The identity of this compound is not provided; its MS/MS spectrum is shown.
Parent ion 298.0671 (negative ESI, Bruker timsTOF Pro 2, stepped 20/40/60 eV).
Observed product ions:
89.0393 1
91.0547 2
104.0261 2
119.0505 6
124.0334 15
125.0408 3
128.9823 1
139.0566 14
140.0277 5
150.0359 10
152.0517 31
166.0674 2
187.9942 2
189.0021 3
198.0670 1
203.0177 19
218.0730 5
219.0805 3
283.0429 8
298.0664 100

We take [M-H]-, so the intact neutral weighs 298.0671 + 1.0073 = 299.0744 Da.
Mass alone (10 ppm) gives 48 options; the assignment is C12H14FN3O3S, error +1.3 ppm, RDBE 7.
Taking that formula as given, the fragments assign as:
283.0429 C11H10FN3O3S-, loss of a methyl radical (CH3)
139.0566 C8H8FO-, loss of C4H5N3O2S
125.0408 C7H6FO-, loss of C5H7N3O2S
119.0505 C8H7O-, loss of C4H6FN3O2S
These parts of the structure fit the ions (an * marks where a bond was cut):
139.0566 *c1ccc(OC)c(F)c1C
119.0505 *c1ccc(OC)c(*)c1C
The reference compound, COc1ccc(S(=O)(=O)Nc2c[nH]nc2C)c(C)c1F, has the formula C12H14FN3O3S.
